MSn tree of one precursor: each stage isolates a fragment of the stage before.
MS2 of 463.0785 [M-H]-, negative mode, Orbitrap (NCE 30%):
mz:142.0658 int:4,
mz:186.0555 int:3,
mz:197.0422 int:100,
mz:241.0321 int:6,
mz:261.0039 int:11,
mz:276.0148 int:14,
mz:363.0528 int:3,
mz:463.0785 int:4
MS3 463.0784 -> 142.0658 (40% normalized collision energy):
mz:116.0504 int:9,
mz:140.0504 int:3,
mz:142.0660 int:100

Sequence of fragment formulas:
C24H19N2O4S2- -(C14H11NO4S2)-> C10H8N-
1. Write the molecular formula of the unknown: C24H20N2O4S2
2. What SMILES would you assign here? s1c(C#Cc2ccc(C)cc2)ccc1S(=O)(=O)NC(Cc1c[nH]c2ccccc12)C(=O)O
